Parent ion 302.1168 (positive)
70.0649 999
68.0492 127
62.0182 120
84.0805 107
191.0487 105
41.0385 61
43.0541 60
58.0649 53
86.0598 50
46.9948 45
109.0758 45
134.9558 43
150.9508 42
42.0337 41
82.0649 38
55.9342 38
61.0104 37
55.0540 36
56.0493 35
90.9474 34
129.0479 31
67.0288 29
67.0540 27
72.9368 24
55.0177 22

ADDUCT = [M+H]+
FORMULA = C12H19N3O4S
FRAGMENTS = 84.0805 C5H10N+; 70.0649 C4H8N+; 68.0492 C4H6N+
GROUPS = carboxylic acid, sulfonamide, imidazole
SMILES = C(=O)(O)CCN(C1CC1)S(=O)(=O)c1cnc(C(C)C)[nH]1
INSTRUMENT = Orbitrap ID-X
COLLISION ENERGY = NCE 60
